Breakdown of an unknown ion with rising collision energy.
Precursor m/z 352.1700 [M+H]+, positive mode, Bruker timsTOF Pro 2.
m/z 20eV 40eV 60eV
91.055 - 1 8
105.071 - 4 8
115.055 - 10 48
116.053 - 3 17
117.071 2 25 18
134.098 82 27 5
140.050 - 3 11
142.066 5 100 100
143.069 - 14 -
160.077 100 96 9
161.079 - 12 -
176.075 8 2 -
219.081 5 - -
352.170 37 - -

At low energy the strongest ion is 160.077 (C10H10NO+), but at high energy 142.066 (C10H8N+) outgrows it.
formula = C17H25N3O3S
smiles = C(=O)(NC1CCN(S(=O)(=O)CC)CC1)N1CCc2ccccc2C1
